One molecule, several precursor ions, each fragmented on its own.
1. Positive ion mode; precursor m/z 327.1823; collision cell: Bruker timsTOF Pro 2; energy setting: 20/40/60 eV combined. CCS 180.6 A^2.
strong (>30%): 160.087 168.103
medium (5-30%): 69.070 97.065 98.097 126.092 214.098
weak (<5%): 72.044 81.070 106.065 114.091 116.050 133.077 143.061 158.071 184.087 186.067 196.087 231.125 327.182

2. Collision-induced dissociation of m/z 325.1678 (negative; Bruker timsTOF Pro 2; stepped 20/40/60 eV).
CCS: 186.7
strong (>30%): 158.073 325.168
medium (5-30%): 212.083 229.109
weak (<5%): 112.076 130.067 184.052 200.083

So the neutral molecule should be 326.1750 from 327.1823 as [M+H]+; 326.1751 from 325.1678 as [M-H]-.
{"formula": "C18H22N4O2", "fragments": "from the [M+H]+ precursor, 168.103 C9H14NO2+, 160.087 C9H10N3+, 126.092 C7H12NO+, 97.065 C6H9O+, 69.070 C5H9+", "smiles": "O=C(CCNC(=O)C1CCCC1)Nc1cccc(-c2ccn[nH]2)c1"}
